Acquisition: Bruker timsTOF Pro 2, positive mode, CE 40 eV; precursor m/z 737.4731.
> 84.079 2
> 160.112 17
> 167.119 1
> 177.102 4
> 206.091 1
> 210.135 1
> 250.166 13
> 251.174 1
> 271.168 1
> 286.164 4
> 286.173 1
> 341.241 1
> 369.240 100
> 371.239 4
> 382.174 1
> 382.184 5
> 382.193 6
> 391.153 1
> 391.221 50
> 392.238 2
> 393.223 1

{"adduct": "[2M+H]+", "formula": "C20H28N6O", "smiles": "Cc1c(C(=O)N2Cc3ccccc3N(C)CC2C)nnn1C1CCNCC1"}
